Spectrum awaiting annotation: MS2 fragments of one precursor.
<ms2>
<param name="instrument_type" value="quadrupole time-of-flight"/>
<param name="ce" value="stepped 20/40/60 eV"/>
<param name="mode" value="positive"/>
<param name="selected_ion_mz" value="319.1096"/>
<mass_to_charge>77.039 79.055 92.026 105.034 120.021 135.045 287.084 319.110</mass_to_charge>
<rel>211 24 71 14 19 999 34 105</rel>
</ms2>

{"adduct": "[M+H]+", "precursor_ion": "C16H16FN2O4+", "fragments": "287.084 C15H12FN2O3+, 92.026 C6H4O+, 77.039 C6H5+", "neutral_losses": "CH4O (methanol) to 287.084", "formula": "C16H15FN2O4", "rdbe": "10", "groups": "amide, methoxy, carbamate, benzene ring, aryl fluoride", "smiles": "COC(=O)Nc1cc(NC(=O)c2ccccc2OC)ccc1F"}
